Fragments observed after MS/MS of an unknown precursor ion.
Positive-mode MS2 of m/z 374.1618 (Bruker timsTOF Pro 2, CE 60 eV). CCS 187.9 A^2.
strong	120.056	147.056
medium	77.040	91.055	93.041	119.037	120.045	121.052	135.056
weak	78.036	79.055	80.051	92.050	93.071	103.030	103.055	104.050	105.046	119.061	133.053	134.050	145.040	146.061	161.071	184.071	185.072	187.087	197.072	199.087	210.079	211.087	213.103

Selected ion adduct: [M+H]+. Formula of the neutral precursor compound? C21H19N5O2. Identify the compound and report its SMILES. c1cncc(-c2noc(C3CC34CCN(c3nc5ccccc5o3)CC4)n2)c1.
